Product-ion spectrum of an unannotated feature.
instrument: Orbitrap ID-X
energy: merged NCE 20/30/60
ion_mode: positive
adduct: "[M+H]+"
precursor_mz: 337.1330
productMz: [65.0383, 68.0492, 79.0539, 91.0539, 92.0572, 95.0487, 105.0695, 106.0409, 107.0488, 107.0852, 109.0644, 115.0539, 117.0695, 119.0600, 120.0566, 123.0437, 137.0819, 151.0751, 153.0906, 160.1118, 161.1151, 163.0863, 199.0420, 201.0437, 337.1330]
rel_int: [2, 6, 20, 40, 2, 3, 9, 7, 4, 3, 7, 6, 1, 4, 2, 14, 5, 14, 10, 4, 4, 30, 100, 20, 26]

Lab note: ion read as [M+H]+, so M = 337.1330 - 1.0073 = 336.1257 Da.
Mass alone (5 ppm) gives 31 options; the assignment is C15H20N4O3S, error +0.3 ppm, RDBE 8.
Annotated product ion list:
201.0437 C6H9N4O2S+, loss of C9H12O
199.0420 C9H11O3S+, loss of C6H10N4
137.0819 C6H9N4+, loss of C9H12O3S
115.0539 C9H7+, loss of C6H14N4O3S
109.0644 C7H9O+, loss of C8H12N4O2S
105.0695 C8H9+, loss of C7H12N4O3S
91.0539 C7H7+, loss of C8H14N4O3S
79.0539 C6H7+, loss of C9H14N4O3S
68.0492 C4H6N+, loss of C11H15N3O3S
So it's CCOc1ccc(S(=O)(=O)N2CCC(n3nccn3)C2)cc1C, which fits C15H20N4O3S.
